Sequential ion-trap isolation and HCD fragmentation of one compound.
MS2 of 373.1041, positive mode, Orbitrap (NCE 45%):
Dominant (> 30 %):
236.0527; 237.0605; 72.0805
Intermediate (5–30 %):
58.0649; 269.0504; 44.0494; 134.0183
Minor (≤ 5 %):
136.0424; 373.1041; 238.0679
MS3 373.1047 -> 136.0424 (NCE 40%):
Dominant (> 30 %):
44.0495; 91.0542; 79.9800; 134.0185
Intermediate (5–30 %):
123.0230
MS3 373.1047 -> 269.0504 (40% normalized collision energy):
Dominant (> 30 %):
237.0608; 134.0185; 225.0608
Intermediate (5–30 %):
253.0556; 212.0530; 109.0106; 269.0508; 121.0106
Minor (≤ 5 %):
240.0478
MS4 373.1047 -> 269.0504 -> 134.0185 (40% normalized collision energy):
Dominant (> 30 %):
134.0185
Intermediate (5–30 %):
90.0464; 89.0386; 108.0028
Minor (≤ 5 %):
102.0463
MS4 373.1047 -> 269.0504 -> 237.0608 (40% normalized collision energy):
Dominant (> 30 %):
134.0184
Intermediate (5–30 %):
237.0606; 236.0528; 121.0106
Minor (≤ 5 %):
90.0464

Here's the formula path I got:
C19H21N2O2S2+ -(C15H11NS)-> C4H10NO2S+
Which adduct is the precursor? [M+H]+
Proposed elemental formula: C19H20N2O2S2
Connectivity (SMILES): CCN(CC)S(=O)(=O)c1cccc(-c2csc(-c3ccccc3)n2)c1
